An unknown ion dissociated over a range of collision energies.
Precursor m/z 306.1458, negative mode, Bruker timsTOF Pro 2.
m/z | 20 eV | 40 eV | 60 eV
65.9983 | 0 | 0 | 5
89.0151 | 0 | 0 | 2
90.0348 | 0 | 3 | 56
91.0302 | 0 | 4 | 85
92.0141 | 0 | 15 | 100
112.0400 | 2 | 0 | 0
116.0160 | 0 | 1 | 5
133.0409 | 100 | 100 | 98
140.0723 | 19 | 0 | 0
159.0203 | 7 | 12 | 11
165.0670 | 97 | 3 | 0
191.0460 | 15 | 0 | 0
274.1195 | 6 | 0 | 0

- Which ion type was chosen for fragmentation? [M-H]-
- Fragment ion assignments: 191.0460 C9H7N2O3-, 165.0670 C8H9N2O2-, 159.0203 C8H3N2O2-, 140.0723 C7H10NO2-, 133.0409 C7H5N2O-, 91.0302 C5H3N2-, 90.0348 C6H4N-
- Identify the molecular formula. C15H21N3O4
- Molecular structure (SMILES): COC(=O)Cc1cccc(NC(=O)NCCC2(O)CCC2)n1
